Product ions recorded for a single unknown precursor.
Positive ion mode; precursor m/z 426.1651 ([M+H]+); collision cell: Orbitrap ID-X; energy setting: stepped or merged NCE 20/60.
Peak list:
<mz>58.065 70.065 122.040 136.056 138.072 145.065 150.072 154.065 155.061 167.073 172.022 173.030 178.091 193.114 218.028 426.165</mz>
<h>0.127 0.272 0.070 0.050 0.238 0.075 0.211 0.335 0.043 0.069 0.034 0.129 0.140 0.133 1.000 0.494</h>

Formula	C23H24FN3O2S
Name	Fananserin
Smiles	O=S1(=O)c2cccc3cccc(c23)N1CCCN1CCN(c2ccc(F)cc2)CC1
